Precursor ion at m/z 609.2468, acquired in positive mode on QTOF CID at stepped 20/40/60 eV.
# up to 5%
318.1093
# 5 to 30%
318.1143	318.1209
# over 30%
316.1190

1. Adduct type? [2M+Na]+
2. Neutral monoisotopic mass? 293.1295
3. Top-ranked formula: C15H20ClN3O
